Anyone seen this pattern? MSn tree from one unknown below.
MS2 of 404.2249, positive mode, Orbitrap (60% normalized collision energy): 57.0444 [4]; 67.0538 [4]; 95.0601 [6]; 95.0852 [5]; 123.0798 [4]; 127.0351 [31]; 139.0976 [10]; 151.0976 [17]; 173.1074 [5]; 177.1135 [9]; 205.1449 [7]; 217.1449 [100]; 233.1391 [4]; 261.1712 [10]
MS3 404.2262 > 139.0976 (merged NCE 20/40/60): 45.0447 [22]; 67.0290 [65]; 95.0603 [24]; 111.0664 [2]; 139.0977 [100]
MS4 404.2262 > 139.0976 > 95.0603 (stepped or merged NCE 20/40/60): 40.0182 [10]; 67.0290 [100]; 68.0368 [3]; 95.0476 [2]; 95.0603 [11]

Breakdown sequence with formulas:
C21H28F2N5O+ -(C15H17F2NO)-> C6H11N4+ -(CH4N2)-> C5H7N2+
1. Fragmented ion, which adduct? [M+H]+
2. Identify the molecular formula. C21H27F2N5O
3. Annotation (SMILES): CCNc1cc(N2CCCC(CCC(=O)NCc3cc(F)cc(F)c3)C2)ncn1
